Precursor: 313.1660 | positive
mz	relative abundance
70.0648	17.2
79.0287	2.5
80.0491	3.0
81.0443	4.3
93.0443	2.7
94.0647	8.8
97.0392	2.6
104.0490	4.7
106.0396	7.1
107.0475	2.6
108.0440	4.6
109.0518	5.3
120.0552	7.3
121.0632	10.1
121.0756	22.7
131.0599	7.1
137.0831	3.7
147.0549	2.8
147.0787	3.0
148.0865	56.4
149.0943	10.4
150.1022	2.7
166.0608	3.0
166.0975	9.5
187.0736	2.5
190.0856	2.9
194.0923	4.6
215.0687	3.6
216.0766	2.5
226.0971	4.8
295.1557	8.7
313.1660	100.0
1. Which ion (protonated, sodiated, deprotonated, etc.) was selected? [M+H]+
2. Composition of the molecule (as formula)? C17H20N4O2
3. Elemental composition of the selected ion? C17H21N4O2+
4. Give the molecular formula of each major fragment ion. 149.0943 C8H11N3+, 148.0865 C8H10N3+, 70.0648 C4H8N+
5. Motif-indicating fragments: 70.0648 = pyrrolinium (proline/pyrrolidine immonium)
6. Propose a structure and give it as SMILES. CCOc1ccc(NC(=O)c2cncc(N3CCCC3)n2)cc1
7. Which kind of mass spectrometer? Orbitrap ID-X
8. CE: merged NCE 20/45/60
